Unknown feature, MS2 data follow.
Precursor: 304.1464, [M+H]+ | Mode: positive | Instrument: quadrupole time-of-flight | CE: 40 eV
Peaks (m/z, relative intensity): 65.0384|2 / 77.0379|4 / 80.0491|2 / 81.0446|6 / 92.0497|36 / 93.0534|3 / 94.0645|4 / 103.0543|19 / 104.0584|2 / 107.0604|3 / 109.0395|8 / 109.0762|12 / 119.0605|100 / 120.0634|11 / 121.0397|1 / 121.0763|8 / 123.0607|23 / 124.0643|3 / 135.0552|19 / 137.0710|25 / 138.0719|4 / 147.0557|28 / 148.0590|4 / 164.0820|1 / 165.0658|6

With [M+H]+ as the ion type, we get M = 304.1464 - 1.0073 = 303.1391.
The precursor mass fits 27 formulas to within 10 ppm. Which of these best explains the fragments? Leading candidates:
C16H18FN3O2 +2.7 ppm, 96%
C9H15F2N9O +7.8 ppm, 98%
C11H16F3N7 -9.3 ppm, 95%
Both C16H18FN3O2 and C9H15F2N9O account for the product ions equally. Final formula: C16H18FN3O2 (+2.7 ppm, RDBE 9).
Product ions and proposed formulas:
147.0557 C8H7N2O+, loss of C8H12FNO
137.0710 C7H9N2O+, loss of C9H10FNO
135.0552 C7H7N2O+, loss of C9H12FNO
123.0607 C8H8F+, loss of C8H11N3O2
119.0605 C7H7N2+, loss of C9H12FNO2
103.0543 C8H7+, loss of C8H12FN3O2
92.0497 C6H6N+, loss of C10H13FN2O2
The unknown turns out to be N-[2-(3-fluorophenyl)ethyl]-3-(oxolan-3-yl)-1H-pyrazole-4-carboxamide; its formula is C16H18FN3O2 and its SMILES is O=C(NCCc1cccc(F)c1)c1c[nH]nc1C1CCOC1.
